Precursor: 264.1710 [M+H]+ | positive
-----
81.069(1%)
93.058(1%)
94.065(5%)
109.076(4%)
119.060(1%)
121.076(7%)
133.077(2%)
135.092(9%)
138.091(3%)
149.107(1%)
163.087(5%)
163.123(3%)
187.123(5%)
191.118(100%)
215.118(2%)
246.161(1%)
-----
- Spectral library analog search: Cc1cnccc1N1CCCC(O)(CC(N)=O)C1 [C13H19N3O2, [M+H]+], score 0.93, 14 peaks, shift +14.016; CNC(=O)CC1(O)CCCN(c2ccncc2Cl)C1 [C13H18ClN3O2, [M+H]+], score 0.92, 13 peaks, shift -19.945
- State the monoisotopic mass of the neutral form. 263.1634
- Formula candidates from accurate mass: C14H21N3O2 (+1.3 ppm), C11H22FN3O3 (-3.0 ppm), C9H22ClN7 (+4.6 ppm), C13H26ClNO2 (-5.6 ppm), C7H18FN9O (+7.2 ppm); 7 CHNOPSFCl formulas within 10 ppm
- Predicted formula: C14H21N3O2
- Identify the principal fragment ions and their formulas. 191.118 C11H15N2O+, 135.092 C8H11N2+, 121.076 C7H9N2+
- In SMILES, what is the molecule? CNC(=O)CC1(O)CCCN(c2ccncc2C)C1
- Which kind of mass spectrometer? Bruker timsTOF Pro 2
- Collision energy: 40 eV
- Collision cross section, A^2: 160.2
